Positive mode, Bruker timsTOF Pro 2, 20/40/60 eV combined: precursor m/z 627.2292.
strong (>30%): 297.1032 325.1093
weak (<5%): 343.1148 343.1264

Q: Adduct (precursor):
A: [2M+Na]+
Q: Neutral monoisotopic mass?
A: 302.1201
Q: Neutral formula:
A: C15H18N4OS
Q: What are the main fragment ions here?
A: 325.1093 C15H18N4NaOS+
Q: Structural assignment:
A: Cc1ccc(C)c(C2CCCN2C(=O)Nc2cnns2)c1
